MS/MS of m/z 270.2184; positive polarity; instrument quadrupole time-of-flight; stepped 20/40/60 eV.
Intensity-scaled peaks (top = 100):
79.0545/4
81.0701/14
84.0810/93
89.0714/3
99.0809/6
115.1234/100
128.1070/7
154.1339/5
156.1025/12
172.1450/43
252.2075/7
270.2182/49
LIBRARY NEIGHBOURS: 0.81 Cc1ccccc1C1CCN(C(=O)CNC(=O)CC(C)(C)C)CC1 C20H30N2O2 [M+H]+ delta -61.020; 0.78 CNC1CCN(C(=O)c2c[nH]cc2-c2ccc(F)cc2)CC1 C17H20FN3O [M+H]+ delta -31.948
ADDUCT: [M+H]+
FORMULA: C14H27N3O2
FRAGMENTS: 172.1450 C8H18N3O+, 156.1025 C8H14NO2+, 115.1234 C6H15N2+, 84.0810 C5H10N+, 81.0701 C6H9+
SMILES: CNC1CCN(C(=O)CNC(=O)CCC(C)C)CC1
NAME: 4-methyl-N-{2-[4-(methylamino)piperidin-1-yl]-2-oxoethyl}pentanamide
